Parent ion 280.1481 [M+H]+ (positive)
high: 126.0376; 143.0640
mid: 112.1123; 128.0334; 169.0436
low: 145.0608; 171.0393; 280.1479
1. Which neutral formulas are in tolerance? C14H21N3OS (+1.0 ppm), C12H23FNO3P (+3.1 ppm), C12H26NO2PS (-4.9 ppm), C11H19F2N3O3 (+4.9 ppm); 17 CHNOPSFCl formulas within 10 ppm
2. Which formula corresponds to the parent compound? C14H21N3OS
3. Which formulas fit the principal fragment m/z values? 169.0436 C7H9N2OS+, 143.0640 C6H11N2S+, 126.0376 C6H8NS+, 112.1123 C7H14N+
4. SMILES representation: Cc1csc(C(C)NC(=O)NCC2CC=CCC2)n1
5. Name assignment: 1-[(cyclohex-3-en-1-yl)methyl]-3-[1-(4-methyl-1,3-thiazol-2-yl)ethyl]urea
6. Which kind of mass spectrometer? Bruker timsTOF Pro 2
7. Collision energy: 20 eV
8. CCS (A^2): 169.5
